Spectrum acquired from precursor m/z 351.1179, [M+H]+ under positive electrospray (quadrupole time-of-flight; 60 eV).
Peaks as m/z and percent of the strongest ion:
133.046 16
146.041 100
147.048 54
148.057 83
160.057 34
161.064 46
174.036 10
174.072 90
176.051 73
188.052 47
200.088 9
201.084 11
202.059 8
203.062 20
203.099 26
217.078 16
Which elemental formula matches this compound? C17H19FN2O3S. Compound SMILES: CC1(C)CCN(C(=O)c2cnc3ccc(F)cc3c2)CCS1(=O)=O.
